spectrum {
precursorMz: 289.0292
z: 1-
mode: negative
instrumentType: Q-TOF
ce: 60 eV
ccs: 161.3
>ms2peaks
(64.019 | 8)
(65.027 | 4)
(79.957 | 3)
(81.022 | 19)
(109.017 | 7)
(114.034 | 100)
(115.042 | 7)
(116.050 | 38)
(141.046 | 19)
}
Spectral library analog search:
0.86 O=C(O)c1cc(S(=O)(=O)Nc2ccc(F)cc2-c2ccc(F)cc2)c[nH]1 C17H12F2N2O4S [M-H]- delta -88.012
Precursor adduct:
[M-H]-
What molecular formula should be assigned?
C13H10N2O4S
Proposed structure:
C#Cc1cccc(NS(=O)(=O)c2c[nH]c(C(=O)O)c2)c1
Known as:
4-[(3-ethynylphenyl)sulfamoyl]-1H-pyrrole-2-carboxylic acid
